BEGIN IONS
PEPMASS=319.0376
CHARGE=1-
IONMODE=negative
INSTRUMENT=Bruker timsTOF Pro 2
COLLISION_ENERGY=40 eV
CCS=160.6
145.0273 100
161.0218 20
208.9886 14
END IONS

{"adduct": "[M-H]-", "neutral_mass": "320.0442", "candidate_formulas": "C12H11F3N2O3S (+2.0 ppm), C11H10F2N2O7 (-2.3 ppm), C9H16Cl2F2N4S (+2.5 ppm), C7H18ClN4O4PS (-8.2 ppm); 94 CHNOPSFCl formulas within 10 ppm", "formula": "C12H11F3N2O3S", "precursor_ion": "C12H10F3N2O3S-", "smiles": "Cc1noc(C)c1NS(=O)(=O)c1ccc(C(F)(F)F)cc1", "name": "N-(3,5-dimethyl-1,2-oxazol-4-yl)-4-(trifluoromethyl)benzene-1-sulfonamide"}
